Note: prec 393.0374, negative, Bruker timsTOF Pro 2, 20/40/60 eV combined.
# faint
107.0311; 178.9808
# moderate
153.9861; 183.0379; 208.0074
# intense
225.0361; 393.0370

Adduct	[M-H]-
Formula	C17H10ClF3N4O2
Groups	nitrile, benzene ring, aryl fluoride, aryl chloride
Smiles	N#Cc1c(F)ccc(CNc2nnc(-c3cccc(OC(F)F)c3)o2)c1Cl
Name	2-chloro-3-[({5-[3-(difluoromethoxy)phenyl]-1,3,4-oxadiazol-2-yl}amino)methyl]-6-fluorobenzonitrile
